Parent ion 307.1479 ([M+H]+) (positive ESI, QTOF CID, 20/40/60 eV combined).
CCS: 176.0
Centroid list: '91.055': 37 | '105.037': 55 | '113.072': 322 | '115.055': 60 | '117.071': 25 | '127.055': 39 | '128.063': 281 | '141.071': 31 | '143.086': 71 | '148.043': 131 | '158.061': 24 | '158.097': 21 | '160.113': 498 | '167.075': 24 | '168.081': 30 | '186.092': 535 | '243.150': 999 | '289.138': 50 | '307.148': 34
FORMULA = C16H22N2O2S
SMILES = c1ccccc1C1=CCCN(C(=O)NC(C)CS(C)=O)C1
